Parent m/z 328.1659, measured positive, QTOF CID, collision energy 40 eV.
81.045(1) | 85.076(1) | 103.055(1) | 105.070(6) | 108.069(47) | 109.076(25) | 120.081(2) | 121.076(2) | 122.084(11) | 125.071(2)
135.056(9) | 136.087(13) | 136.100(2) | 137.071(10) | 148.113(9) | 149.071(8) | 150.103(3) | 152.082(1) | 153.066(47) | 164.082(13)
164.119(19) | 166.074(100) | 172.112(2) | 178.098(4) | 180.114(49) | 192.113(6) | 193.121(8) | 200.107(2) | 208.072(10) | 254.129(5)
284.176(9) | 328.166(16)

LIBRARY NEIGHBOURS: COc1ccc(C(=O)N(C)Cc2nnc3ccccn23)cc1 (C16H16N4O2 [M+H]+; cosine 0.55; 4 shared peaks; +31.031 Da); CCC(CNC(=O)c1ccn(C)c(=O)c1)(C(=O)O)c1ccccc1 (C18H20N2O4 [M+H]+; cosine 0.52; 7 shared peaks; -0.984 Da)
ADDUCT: [M+H]+
NEUTRAL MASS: 327.1583
FORMULA: C18H21N3O3
SMILES: CCN(C(=O)c1cnc2n1CCC2)C(Cc1ccccc1)C(=O)O
